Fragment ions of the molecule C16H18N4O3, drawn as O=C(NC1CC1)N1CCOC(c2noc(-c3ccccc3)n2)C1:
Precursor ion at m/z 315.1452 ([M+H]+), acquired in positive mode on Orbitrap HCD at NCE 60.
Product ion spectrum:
105.033(1000)
95.049(362)
86.060(147)
84.044(41)
77.038(90)
70.028(144)
58.065(82)
42.034(78)
